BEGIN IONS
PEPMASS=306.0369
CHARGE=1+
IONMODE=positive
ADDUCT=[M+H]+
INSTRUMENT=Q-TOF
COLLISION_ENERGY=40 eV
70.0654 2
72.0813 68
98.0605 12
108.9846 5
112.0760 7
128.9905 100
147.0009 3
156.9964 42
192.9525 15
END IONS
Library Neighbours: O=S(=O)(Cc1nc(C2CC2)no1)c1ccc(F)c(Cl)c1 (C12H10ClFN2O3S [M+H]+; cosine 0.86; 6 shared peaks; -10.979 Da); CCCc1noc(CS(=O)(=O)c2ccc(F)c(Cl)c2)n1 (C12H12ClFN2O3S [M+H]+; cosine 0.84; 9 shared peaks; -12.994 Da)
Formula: C12H13ClFNO3S
Fragments: 192.9525 C6H3ClFO2S+; 156.9964 C6H5O3S+; 128.9905 C6H3ClF+; 98.0605 C5H8NO+; 72.0813 C4H10N+
Groups: amide, sulfone, benzene ring, aryl fluoride, aryl chloride
Smiles: CN(C(=O)CS(=O)(=O)c1ccc(F)c(Cl)c1)C1CC1
Name: 2-(3-chloro-4-fluorobenzenesulfonyl)-N-cyclopropyl-N-methylacetamide
